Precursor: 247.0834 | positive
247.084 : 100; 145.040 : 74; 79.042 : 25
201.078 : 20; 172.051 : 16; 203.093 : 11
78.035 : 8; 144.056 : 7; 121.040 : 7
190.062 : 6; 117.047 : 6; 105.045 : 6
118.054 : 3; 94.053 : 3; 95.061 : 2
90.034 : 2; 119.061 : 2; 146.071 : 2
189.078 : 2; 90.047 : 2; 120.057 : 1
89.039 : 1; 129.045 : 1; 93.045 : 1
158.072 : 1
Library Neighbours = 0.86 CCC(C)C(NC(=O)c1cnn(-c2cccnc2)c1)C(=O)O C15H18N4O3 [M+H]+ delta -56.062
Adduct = [M+H]+
Candidate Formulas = C9H15N2O4P (-3.3 ppm), C11H10N4O3 (+3.4 ppm), C9H7FN8 (-6.7 ppm), C10H14O7 (+8.8 ppm); 22 CHNOPSFCl formulas within 10 ppm
Formula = C11H10N4O3
Fragments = 203.093 C10H11N4O+; 201.078 C10H9N4O+; 172.051 C9H6N3O+; 79.042 C5H5N+; 78.035 C5H4N+
Rdbe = 9
Smiles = O=C(O)CNC(=O)c1cnn(-c2cccnc2)c1
Name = 2-{[1-(pyridin-3-yl)-1H-pyrazol-4-yl]formamido}acetic acid
Instrument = Bruker timsTOF Pro 2
Collision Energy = 20/40/60 eV combined
Ccs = 164.8
